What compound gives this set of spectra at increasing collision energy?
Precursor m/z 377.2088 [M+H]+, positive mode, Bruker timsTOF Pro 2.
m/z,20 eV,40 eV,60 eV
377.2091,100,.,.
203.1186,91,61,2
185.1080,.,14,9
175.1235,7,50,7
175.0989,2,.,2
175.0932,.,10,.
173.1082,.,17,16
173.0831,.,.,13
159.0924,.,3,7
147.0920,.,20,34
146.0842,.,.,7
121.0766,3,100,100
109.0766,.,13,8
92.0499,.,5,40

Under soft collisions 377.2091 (C21H25N6O+) leads; under hard collisions 121.0766 (C7H9N2+) leads.
List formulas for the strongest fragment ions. 203.1186 C12H15N2O+; 185.1080 C12H13N2+; 175.1235 C11H15N2+; 173.1082 C11H13N2+; 173.0831 C9H9N4+; 147.0920 C9H11N2+; 121.0766 C7H9N2+; 109.0766 C6H9N2+
Elemental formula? C21H24N6O
In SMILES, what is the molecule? c1(C)ccc(N2CCC(C(=O)Nc3ccc(-c4ncn(C)n4)cc3)CC2)nc1
